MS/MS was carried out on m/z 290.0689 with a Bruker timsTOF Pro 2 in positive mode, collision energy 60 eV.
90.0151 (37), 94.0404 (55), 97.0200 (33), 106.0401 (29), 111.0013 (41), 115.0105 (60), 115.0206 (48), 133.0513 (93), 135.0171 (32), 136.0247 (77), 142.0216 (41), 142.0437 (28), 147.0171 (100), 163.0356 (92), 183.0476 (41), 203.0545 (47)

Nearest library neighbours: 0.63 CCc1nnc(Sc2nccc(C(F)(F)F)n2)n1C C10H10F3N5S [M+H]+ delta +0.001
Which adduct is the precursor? [M+H]+
Possible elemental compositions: C12H8FN5O3 (+1.8 ppm), C10H10F3N5S (+2.5 ppm), C7H17ClFN5S2 (+6.3 ppm), C7H14F2N3O5P (-7.9 ppm); 42 CHNOPSFCl formulas within 10 ppm
Give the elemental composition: C10H10F3N5S
Write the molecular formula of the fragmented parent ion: C10H11F3N5S+
Assign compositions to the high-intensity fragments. 147.0171 C5H2F3N2+, 142.0437 C5H8N3S+, 111.0013 C4H3N2S+, 94.0404 C4H4N3+
Rings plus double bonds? 7
Functional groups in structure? pyrimidine, trifluoromethyl
Can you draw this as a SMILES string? CCn1c(C)nnc1Sc1nccc(C(F)(F)F)n1
